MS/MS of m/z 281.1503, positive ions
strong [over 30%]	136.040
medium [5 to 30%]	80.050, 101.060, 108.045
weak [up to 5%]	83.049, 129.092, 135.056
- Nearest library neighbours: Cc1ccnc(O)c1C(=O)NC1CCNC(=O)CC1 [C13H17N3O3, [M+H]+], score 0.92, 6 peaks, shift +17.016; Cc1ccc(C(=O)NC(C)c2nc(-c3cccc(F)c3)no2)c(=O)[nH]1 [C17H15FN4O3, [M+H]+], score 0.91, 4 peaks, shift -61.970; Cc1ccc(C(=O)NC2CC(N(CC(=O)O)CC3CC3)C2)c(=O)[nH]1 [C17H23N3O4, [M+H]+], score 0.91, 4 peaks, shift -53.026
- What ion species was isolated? [M+H]+
- If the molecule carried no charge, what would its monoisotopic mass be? 280.1423
- What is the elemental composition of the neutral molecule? C14H20N2O4
- Structure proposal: CCOC(=O)CCC(C)NC(=O)c1ccc(C)[nH]c1=O
- Instrument: Bruker timsTOF Pro 2
- CE: 40 eV
- Collision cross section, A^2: 165.3
